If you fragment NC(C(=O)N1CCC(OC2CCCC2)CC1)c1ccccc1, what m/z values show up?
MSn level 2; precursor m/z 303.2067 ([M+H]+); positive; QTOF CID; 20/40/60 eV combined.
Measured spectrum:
258.1859 100 C17H24NO+
91.0545 45 C7H7+
190.1230 38 C12H16NO+
106.0654 38 C7H8N+
303.2074 17 C18H27N2O2+
79.0545 10 C6H7+
170.1541 9 C10H20NO+
84.0809 7 C5H10N+
